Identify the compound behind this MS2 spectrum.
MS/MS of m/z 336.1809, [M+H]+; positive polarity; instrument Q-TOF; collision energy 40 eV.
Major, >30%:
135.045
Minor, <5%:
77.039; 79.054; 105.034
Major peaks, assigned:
135.045 C8H7O2+; 77.039 C6H5+
Which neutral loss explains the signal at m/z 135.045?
C10H19NO3
Candidate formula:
C18H25NO5
Unsaturation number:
7
Substructures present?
alcohol; tertiary amine; benzene ring; morpholine
Write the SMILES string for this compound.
OC(COCc1ccc2c(c1)OCO2)CN1CCOCC12CCC2
Best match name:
1-[(1,3-dioxaindan-5-yl)methoxy]-3-{8-oxa-5-azaspiro[3.5]nonan-5-yl}propan-2-ol
